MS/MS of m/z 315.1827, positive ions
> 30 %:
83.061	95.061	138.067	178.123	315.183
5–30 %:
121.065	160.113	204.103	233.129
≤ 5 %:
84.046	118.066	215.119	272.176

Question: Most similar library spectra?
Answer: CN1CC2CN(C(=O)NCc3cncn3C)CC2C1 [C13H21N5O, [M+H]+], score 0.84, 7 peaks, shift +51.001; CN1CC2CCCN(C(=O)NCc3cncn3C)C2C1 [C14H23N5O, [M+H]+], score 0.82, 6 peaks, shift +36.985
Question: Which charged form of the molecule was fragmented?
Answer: [M+H]+
Question: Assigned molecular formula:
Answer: C17H22N4O2
Question: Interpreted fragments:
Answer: 178.123 C11H16NO+, 160.113 C11H14N+, 138.067 C6H8N3O+, 95.061 C5H7N2+, 83.061 C4H7N2+
Question: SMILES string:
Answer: CC1CN(C(=O)NCc2cnn(C)c2)CC(c2ccccc2)O1
Question: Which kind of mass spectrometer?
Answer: Bruker timsTOF Pro 2
Question: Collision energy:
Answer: 20 eV
Question: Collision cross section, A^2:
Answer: 188.6
